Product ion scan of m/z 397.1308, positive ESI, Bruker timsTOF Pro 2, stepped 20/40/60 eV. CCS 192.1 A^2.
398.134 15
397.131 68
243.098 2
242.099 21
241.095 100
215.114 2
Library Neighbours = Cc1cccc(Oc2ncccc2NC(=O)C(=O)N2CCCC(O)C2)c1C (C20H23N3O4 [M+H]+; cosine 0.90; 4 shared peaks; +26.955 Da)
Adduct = [M+Na]+
Neutral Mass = 374.1413
Candidate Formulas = C18H22N4O3S (+0.8 ppm), C14H26F3N2O2PS (+3.0 ppm), C10H23FN6O6S (+8.5 ppm); 103 CHNOPSFCl formulas within 10 ppm
Formula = C18H22N4O3S
Precursor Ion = C18H22N4NaO3S+
Smiles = CN(C)C(=O)c1cccc(CCNC(=O)Nc2nc3c(s2)COCC3)c1
